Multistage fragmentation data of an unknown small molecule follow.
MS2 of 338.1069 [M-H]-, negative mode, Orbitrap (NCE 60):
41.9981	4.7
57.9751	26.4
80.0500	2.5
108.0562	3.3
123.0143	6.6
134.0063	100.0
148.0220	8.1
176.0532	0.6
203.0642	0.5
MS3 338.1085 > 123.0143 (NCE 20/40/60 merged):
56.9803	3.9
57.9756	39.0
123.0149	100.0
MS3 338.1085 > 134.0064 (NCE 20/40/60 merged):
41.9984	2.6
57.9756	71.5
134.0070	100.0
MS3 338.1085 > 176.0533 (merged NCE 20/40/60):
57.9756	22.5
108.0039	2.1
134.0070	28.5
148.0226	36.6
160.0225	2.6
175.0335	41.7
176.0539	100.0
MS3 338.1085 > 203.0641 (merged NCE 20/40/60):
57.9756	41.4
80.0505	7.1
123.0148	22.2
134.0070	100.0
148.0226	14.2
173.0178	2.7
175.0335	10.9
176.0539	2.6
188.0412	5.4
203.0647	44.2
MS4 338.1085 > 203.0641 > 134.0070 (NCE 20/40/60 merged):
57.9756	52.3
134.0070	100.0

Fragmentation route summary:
C17H16N5OS- -(C10H12N4O)-> C7H4NS-
C17H16N5OS- -(C6H5N3O)-> C11H11N2S- -(C4H7N)-> C7H4NS-
{"formula": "C17H17N5OS", "name": "3-[(1,3-benzothiazol-2-yl)methyl]-3-cyclopropyl-1-(2-methylpyrimidin-5-yl)urea", "smiles": "Cc1ncc(NC(=O)N(Cc2nc3ccccc3s2)C2CC2)cn1"}
